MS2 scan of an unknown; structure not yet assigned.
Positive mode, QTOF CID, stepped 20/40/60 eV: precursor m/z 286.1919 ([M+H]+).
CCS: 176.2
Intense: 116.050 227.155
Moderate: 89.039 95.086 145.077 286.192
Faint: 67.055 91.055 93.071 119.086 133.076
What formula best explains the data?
C17H23N3O
Please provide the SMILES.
N#Cc1ccc(CNC(CC(N)=O)C2CCCCC2)cc1
Compound:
3-{[(4-cyanophenyl)methyl]amino}-3-cyclohexylpropanamide
